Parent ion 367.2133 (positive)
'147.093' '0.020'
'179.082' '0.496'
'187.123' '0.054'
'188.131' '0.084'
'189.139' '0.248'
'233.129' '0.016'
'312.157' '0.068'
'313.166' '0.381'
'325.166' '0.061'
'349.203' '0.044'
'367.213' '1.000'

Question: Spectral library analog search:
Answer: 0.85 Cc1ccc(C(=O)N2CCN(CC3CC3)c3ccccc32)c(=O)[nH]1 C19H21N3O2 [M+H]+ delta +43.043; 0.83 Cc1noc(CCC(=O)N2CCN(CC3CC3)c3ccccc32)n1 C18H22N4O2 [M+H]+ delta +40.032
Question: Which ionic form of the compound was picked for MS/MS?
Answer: [M+H]+
Question: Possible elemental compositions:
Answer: C21H26N4O2 (+1.2 ppm), C15H32Cl2N6 (-1.4 ppm), C15H28F2N4O4 (-5.0 ppm), C17H32ClFN2O3 (-6.9 ppm), C14H31N4O5P (+7.7 ppm); 42 CHNOPSFCl formulas within 10 ppm
Question: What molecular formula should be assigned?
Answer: C21H26N4O2
Question: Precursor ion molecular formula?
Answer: C21H27N4O2+
Question: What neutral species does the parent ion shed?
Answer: H2O (water) to 349.203
Question: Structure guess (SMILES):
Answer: CC1Cc2c(C(=O)N3CCN(CC4CC4)c4ccccc43)n[nH]c2C(C)O1
Question: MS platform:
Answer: Bruker timsTOF Pro 2
Question: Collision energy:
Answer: 20 eV
Question: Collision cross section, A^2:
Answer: 186.4
